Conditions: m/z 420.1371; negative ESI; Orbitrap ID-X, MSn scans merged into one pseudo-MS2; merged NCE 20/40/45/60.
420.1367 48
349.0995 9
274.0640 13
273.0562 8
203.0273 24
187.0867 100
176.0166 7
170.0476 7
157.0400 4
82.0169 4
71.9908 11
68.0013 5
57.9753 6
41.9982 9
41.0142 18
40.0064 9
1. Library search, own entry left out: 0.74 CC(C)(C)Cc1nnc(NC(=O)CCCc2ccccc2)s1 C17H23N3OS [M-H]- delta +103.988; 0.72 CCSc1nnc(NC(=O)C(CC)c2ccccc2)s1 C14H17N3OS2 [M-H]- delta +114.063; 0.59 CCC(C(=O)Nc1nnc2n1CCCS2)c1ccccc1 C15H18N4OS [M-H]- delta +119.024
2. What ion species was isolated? [M-H]-
3. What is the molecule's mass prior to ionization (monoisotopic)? 421.1460
4. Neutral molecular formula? C23H23N3O3S
5. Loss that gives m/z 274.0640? C10H10O
6. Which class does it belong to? Organoheterocyclic compounds > Benzoxazines > Benzoxazinones
7. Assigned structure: CCN1C(=O)COc2ccc(-c3csc(NC(=O)CCc4ccc(C)cc4)n3)cc21
